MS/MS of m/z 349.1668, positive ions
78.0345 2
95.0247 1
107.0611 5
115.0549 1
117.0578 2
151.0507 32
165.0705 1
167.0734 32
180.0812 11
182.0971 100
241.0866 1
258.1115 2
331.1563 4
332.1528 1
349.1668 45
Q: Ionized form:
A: [M+H]+
Q: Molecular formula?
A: C20H20N4O2
Q: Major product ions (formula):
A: 331.1563 C20H19N4O+, 182.0971 C13H12N+, 180.0812 C13H10N+, 151.0507 C7H7N2O2+, 107.0611 C6H7N2+
Q: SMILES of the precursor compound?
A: O=C(NC(Cc1ccccc1)c1ccccn1)c1cc2n(n1)CCCO2
Q: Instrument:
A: Bruker timsTOF Pro 2
Q: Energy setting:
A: 20/40/60 eV combined
Q: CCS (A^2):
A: 184.8
